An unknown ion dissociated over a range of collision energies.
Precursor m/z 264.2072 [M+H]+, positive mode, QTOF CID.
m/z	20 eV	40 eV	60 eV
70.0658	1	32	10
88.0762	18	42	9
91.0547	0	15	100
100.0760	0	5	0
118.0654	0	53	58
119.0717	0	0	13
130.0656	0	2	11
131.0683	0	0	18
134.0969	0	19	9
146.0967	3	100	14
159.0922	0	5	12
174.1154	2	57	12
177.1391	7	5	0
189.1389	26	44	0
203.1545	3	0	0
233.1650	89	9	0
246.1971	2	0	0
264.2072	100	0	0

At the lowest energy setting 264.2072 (C15H26N3O+) is the base peak; at the highest, 91.0547 (C7H7+) is.
FRAGMENTS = 233.1650 C14H21N2O+, 189.1389 C12H17N2+, 174.1154 C11H14N2+, 159.0922 C10H11N2+, 146.0967 C10H12N+, 134.0969 C9H12N+, 130.0656 C9H8N+, 118.0654 C8H8N+
FORMULA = C15H25N3O
SMILES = CNCC(O)CN1CCN(c2cccc(C)c2)CC1
